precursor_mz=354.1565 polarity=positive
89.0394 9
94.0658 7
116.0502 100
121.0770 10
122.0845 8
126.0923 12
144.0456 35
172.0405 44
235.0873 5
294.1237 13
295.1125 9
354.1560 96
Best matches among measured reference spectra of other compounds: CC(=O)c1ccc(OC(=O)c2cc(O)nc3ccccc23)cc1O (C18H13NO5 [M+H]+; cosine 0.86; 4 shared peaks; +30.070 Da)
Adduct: [M+H]+
Candidate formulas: C11H24F4N3O3P (+0.2 ppm), C18H19N5O3 (+1.2 ppm), C12H20N9O2P (+4.2 ppm), C13H19F4N5O2 (+4.9 ppm), C18H19F4N3 (-6.5 ppm); 53 CHNOPSFCl formulas within 10 ppm
Chemical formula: C18H19N5O3
Number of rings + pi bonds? 12
Propose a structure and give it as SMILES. COC1CN(C(=O)c2cc(O)nc3ccccc23)CC1c1cn(C)nn1
Which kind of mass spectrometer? Bruker timsTOF Pro 2
Collision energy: 20/40/60 eV combined
CCS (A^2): 184.0
